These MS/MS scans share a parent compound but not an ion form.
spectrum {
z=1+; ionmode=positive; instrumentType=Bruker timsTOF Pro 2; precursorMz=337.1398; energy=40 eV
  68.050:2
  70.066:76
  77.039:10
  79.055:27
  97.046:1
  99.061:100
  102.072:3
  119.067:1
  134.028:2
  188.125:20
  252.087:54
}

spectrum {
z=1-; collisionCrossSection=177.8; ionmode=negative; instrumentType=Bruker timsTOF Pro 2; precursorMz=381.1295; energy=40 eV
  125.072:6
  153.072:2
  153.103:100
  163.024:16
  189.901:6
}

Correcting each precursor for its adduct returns 336.1325 from 337.1398 as [M+H]+, 336.1313 from 381.1295 as [M+HCOO]-.
{"formula": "C14H22F2N2O3S", "fragments": "from the [M+H]+ precursor, 252.087 C10H16F2NO2S+; 99.061 C6H8F+; 70.066 C4H8N+", "smiles": "O=C(NC1CC1)C1CCCN1S(=O)(=O)CC1CCCC1(F)F"}
